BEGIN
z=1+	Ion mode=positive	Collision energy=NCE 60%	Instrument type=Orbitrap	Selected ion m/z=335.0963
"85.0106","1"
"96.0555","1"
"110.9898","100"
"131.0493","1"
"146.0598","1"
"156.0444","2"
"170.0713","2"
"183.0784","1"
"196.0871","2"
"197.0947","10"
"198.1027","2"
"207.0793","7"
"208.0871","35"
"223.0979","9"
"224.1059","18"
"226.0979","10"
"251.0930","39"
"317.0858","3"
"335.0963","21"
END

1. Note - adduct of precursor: [M+H]+
2. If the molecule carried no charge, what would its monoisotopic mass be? 334.0888
3. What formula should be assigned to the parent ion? C18H15N4OS+
4. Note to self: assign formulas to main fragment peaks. 251.0930 C14H11N4O+; 208.0871 C13H10N3+; 110.9898 C5H3OS+
5. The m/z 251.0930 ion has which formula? C14H11N4O+
6. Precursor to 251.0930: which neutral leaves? C4H4S
7. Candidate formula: C18H14N4OS
8. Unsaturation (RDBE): 14
9. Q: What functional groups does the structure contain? amide; benzene ring; thiophene; imidazole; pyrimidine
10. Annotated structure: Cc1c(-c2cccc(NC(=O)c3cccs3)c2)nc2ncccn12
